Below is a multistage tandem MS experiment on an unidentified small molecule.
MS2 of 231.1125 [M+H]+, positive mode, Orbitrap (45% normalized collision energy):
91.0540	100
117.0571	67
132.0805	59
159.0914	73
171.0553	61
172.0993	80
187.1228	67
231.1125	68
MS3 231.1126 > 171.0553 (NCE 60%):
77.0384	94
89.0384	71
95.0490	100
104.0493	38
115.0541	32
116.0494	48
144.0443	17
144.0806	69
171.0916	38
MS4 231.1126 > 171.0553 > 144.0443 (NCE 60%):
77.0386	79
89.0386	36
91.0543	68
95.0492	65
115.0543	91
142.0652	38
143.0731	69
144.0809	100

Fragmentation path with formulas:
C13H15N2O2+ -(C3H8O)-> C10H7N2O+ -(CHN)-> C9H6NO+
formula	C13H14N2O2
name	5-ethyl-1-(2-methylphenyl)-1H-pyrazole-4-carboxylic acid
smiles	CCc1c(C(=O)O)cnn1-c1ccccc1C
